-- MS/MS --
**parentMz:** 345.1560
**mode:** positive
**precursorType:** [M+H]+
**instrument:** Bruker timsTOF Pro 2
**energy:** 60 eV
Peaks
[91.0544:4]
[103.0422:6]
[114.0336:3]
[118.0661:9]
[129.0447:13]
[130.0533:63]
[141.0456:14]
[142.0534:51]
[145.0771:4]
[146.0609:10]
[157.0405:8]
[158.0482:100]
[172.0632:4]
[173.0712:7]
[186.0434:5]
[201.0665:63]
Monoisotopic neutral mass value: 344.1485
Which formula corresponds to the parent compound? C17H20N4O4
Note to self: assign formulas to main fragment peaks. 201.0665 C11H9N2O2+, 158.0482 C9H6N2O+, 130.0533 C8H6N2+
Structure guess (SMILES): COc1ccc(-n2ccc(C(=O)N3CC(OC)CC3C(N)=O)n2)cc1
